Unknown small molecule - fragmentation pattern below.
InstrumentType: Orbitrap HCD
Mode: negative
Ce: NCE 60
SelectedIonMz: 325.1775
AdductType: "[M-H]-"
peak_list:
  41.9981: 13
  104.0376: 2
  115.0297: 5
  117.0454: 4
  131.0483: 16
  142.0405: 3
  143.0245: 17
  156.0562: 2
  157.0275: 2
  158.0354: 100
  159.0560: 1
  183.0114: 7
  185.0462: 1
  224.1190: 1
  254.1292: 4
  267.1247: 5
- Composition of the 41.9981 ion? CNO-
- Are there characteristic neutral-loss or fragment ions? 41.9981 = cyanate
- What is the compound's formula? C17H22N6O
- Which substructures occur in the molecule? urea; benzene ring; pyrrolidine
- Elucidated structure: n1nc(-c2cccc(NC(=O)N3CCC(C4CC4)C3)c2)n(CC)n1
